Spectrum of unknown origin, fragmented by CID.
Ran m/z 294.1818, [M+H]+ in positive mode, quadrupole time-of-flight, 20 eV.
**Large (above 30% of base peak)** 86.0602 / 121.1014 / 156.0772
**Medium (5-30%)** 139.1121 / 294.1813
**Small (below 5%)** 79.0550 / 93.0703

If [M+H]+ is correct, the neutral compound is 294.1818 - 1.0073 = 293.1745 Da.
The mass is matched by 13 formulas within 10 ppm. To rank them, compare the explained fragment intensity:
C15H23N3O3 +2.0 ppm, 100%
C9H24N7O2P +5.5 ppm, 100%
C8H20FN9O2 +7.2 ppm, 100%
Equal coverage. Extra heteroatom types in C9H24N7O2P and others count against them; C15H23N3O3 stands (+2.0 ppm, RDBE 6).
Observed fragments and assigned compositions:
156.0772 C6H10N3O2+, loss of C9H14O
139.1121 C9H15O+, loss of C6H9N3O2
121.1014 C9H13+, loss of C6H11N3O3
86.0602 C4H8NO+, loss of C11H16N2O2
Cleavage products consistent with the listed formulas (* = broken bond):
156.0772 *N1CCOCC1c1ncon1
139.1121 *C(=O)CCC1CCCCC1
86.0602 *C1COCCN1*
Confirmed: O=C(CCC1CCCCC1)N1CCOCC1c1ncon1 (C15H23N3O3).
